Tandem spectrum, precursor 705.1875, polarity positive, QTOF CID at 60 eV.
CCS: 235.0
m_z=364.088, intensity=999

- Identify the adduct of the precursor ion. [2M+Na]+
- Candidate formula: C15H14F3N3O3
- For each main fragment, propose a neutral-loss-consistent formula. 364.088 C15H14F3N3NaO3+
